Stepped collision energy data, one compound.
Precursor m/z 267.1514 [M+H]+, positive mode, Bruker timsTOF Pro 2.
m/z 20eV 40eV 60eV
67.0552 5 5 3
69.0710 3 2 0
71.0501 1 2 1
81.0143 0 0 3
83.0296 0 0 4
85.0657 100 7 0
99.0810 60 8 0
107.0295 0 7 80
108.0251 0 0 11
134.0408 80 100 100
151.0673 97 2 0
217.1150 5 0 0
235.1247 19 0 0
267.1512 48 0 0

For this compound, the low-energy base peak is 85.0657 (C5H9O+) and the high-energy base peak is 134.0408 (C8H5FN+).
For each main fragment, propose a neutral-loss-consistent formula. 235.1247 C13H16FN2O+, 151.0673 C8H8FN2+, 134.0408 C8H5FN+, 107.0295 C7H4F+, 99.0810 C6H11O+, 85.0657 C5H9O+. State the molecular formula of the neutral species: C14H19FN2O2. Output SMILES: C(NC(C)(CCO)COC)c1cc(C#N)ccc1F.
